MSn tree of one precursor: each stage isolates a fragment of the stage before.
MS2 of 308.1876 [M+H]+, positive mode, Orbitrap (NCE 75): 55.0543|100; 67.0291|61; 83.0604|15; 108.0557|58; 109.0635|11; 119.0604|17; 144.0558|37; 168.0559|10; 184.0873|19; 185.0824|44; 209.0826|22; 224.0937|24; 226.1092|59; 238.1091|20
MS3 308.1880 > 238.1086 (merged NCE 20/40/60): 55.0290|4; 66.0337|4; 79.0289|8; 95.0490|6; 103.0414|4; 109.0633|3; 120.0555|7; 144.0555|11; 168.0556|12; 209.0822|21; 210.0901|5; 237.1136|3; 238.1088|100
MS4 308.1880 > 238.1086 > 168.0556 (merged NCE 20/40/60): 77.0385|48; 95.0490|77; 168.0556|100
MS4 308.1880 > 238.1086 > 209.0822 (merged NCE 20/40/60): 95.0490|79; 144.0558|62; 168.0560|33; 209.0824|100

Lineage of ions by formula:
C18H22N5+ -(C5H10)-> C13H12N5+ -(CH3N)-> C12H9N4+
- Which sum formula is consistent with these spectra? C18H21N5
- SMILES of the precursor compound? Cc1cc(N2CCCCC2C)n2nc(-c3ccccc3)nc2n1
- Assigned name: 2-METHYL-1-{5-METHYL-2-PHENYL-[1,2,4]TRIAZOLO[1,5-A]PYRIMIDIN-7-YL}PIPERIDINE
